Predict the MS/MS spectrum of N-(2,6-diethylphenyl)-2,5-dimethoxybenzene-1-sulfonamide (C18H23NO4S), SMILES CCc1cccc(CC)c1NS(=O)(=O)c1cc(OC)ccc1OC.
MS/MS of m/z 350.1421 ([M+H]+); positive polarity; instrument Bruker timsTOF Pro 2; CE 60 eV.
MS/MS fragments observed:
low (<5%): [91.055	115.055	117.071	118.066]
mid (5-30%): [119.073	120.081	149.121]
high (>30%): [134.097]
Collision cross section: 178.3
